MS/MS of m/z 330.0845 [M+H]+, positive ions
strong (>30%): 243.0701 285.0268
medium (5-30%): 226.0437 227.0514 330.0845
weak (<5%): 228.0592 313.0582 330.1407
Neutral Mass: 329.0769
Candidate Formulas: C15H7N9O (-0.4 ppm), C10H18F2N3O3PS (-0.7 ppm), C15H15N5S2 (+1.0 ppm), C13H22Cl2FNOS (-3.3 ppm); 35 CHNOPSFCl formulas within 5 ppm
Formula: C15H15N5S2
Fragments: 285.0268 C13H9N4S2+, 243.0701 C12H11N4S+, 228.0592 C12H10N3S+, 227.0514 C12H9N3S+, 226.0437 C12H8N3S+
Neutral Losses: C2H7N (dimethylamine or ethylamine) to 285.0268
Groups: benzene ring, thiophene, pyrimidine
Smiles: CCNC(=S)NNc1ncnc2scc(-c3ccccc3)c12
Instrument: Orbitrap ID-X
Collision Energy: 20% (normalized)
